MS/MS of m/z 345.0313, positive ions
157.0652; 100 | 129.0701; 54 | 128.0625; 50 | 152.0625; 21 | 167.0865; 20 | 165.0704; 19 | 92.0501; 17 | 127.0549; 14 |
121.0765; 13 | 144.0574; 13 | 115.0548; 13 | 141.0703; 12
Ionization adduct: [M+H]+
What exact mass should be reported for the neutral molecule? 344.0234
Based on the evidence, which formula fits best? C13H13ClN2O5S
Deduced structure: COC1(C(=O)O)CCN(S(=O)(=O)c2cc(Cl)ccc2C#N)C1
Which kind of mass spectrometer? Bruker timsTOF Pro 2
CE: 60 eV
Collision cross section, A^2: 178.9
